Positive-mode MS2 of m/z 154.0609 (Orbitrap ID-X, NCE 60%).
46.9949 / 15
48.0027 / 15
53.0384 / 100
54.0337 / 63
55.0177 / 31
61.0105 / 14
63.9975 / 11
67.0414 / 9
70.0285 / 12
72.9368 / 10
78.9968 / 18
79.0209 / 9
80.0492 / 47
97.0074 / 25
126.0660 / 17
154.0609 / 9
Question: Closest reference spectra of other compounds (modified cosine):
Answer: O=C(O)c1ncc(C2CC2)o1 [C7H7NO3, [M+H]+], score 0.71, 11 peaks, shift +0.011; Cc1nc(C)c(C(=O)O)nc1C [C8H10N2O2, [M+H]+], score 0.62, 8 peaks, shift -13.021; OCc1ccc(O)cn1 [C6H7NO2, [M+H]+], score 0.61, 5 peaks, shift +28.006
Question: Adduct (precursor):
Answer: [M+H-H2O]+
Question: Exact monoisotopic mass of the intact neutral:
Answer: 171.0644
Question: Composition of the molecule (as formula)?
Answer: C6H9N3O3
Question: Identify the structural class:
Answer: Amino acids, peptides, and analogues
Question: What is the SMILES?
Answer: [N-]=[N+]=CC(=O)CCC(N)C(=O)O
Question: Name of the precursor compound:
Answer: (2S)-2-amino-6-diazo-5-oxohexanoic acid
